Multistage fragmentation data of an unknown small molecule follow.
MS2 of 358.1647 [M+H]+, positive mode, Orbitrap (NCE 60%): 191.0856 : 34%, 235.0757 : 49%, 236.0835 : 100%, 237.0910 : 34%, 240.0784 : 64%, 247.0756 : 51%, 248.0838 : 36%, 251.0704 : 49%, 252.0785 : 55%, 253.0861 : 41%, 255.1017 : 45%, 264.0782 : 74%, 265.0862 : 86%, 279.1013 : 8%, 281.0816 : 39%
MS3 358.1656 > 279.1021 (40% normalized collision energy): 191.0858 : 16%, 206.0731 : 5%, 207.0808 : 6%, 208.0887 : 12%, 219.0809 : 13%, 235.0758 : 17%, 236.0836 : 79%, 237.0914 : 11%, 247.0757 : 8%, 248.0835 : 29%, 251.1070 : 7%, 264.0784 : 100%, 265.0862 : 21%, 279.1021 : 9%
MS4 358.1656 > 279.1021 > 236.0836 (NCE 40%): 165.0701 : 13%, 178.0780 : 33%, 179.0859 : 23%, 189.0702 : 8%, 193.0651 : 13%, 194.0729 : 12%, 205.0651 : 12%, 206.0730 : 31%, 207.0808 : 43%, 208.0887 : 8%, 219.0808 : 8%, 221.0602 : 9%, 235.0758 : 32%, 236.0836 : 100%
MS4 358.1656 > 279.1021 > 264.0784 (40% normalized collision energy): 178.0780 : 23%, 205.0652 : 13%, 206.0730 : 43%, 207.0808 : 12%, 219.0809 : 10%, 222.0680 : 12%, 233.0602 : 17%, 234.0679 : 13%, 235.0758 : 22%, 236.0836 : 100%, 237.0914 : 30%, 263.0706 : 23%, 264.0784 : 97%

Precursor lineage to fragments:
C20H24NO5+ -(C2H9NO2)-> C18H15O3+ -(C2H3O)-> C16H12O2+
C20H24NO5+ -(C2H9NO2)-> C18H15O3+ -(CH3)-> C17H12O3+
Formula: C20H23NO5. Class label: Alkaloids and derivatives > Aporphines. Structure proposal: COc1cc2c(cc1O)CC1c3c(cc(OC)c(OC)c3-2)CC[N+]1(C)[O-]. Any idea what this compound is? Rogersine beta-N-oxide.
